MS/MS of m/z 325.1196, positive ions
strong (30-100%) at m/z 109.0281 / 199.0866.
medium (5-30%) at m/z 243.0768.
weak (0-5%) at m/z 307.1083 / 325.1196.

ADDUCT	[M+H]+
FORMULA	C18H16N2O4
NEUTRAL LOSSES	H2O (water) to 307.1083
SMILES	Cc1ccc(C(=O)Nc2ccccc2NC(=O)c2ccc(C)o2)o1
INSTRUMENT	Orbitrap ID-X
COLLISION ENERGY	20% (normalized)
